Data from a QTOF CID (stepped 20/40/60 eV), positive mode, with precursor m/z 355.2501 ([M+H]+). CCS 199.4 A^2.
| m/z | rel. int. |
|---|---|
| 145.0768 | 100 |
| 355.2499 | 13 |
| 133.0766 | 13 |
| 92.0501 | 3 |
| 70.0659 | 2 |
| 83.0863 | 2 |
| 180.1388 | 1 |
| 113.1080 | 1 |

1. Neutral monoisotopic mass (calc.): 354.2420
2. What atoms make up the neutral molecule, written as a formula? C21H30N4O
3. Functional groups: amide; tertiary amine; pyridine; piperidine; imidazole
4. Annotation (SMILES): Cc1ccn2c(CN3CCC(NC(=O)C4CCCCC4)CC3)cnc2c1
5. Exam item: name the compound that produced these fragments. N-[1-({7-methylimidazo[1,2-a]pyridin-3-yl}methyl)piperidin-4-yl]cyclohexanecarboxamide
